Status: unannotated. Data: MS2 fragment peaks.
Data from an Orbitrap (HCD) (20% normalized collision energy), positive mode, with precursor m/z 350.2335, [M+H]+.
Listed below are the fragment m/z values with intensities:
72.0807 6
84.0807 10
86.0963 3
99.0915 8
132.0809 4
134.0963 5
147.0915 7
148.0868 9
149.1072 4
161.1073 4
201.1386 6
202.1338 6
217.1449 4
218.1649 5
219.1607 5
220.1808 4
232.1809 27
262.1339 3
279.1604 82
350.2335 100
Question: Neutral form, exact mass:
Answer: 349.2266
Question: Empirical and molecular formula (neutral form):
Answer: C21H27N5
Question: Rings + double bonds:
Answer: 11
Question: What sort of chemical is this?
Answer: Aminoquinolines and derivatives
Question: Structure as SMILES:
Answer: NCCCCN(Cc1nc2ccccc2[nH]1)C1CCCc2cccnc21
